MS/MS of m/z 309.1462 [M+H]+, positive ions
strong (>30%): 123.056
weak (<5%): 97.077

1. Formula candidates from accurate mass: C16H16N6O (+1.2 ppm), C12H21FN2O6 (+1.8 ppm), C16H24N2S2 (+2.7 ppm), C15H21ClN4O (-4.8 ppm), C13H22F2N2O2S (+6.2 ppm); 36 CHNOPSFCl formulas within 10 ppm
2. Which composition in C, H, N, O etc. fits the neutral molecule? C16H16N6O
3. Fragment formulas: 123.056 C6H7N2O+
4. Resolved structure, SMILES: CCn1c(NC(=O)c2cc(C)n(C)n2)nc2cc(C#N)ccc21
5. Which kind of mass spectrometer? Bruker timsTOF Pro 2
6. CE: 40 eV
7. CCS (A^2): 177.9
